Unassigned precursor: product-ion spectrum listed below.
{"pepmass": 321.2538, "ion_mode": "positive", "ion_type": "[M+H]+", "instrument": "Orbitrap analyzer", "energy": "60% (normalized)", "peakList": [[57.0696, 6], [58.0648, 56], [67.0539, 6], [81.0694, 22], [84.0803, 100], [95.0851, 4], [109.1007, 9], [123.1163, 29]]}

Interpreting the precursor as [M+H]+ gives M = 321.2538 - 1.0073, i.e. 320.2465 Da.
Accurate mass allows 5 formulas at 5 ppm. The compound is C19H32N2O2 (+0.5 ppm, 5 rings plus double bonds).
My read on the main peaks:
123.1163 C9H15+, loss of C10H18N2O2
109.1007 C8H13+, loss of C11H20N2O2
84.0803 C5H10N+, loss of C14H23NO2; tetrahydropyridinium (piperidine type)
81.0694 C6H9+, loss of C13H24N2O2
58.0648 C3H8N+, loss of C16H25NO2
The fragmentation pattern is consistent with CC1(C)CC(NC(=O)C2CC3CCCC(C2)C3=O)CC(C)(C)N1, formula C19H32N2O2.
